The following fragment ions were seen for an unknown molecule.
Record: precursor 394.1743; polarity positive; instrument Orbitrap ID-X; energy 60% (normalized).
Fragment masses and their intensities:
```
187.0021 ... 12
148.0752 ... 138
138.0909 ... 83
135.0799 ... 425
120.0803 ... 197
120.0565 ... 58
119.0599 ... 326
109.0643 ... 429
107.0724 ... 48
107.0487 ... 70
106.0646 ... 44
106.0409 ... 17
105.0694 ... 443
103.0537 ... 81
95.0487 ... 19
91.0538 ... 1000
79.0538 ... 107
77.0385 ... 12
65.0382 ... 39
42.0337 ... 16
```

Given [M+H]+, one obtains M = 394.1743 - 1.0073 = 393.1670 Da.
Mass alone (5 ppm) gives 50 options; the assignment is C22H23N3O4, error -4.7 ppm, RDBE 13.
Assign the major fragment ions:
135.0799 C9H11O+, loss of C13H13N3O3
120.0803 C8H10N+, loss of C14H14N2O4
109.0643 C7H9O+, loss of C15H15N3O3
105.0694 C8H9+, loss of C14H15N3O4
91.0538 C7H7+, loss of C15H17N3O4; benzyl/tropylium
Output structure O=C(NCCc1ccccc1OC)c1nn(-c2ccccc2C)c(=O)cc1OC, formula C22H23N3O4.
